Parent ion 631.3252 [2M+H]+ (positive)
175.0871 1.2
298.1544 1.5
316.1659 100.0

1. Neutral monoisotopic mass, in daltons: 315.1583
2. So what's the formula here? C17H21N3O3
3. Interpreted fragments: 316.1659 C17H22N3O3+
4. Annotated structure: O=C(NCc1cc(-c2ccccc2)no1)NC1CCC(O)CC1
5. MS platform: Bruker timsTOF Pro 2
6. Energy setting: 20 eV
7. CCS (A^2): 260.0
